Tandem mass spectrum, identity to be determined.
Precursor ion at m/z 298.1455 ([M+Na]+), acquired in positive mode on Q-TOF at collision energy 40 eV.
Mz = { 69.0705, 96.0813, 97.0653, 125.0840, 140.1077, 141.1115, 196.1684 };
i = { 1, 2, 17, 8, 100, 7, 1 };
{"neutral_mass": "275.1555", "fragments": "140.1077 C8H14NO+; 125.0840 C7H11NO+; 97.0653 C6H9O+", "formula": "C13H25NO3S", "groups": "amide", "smiles": "CC1(C)CC1C(=O)N(CCS(C)(=O)=O)C(C)(C)C"}
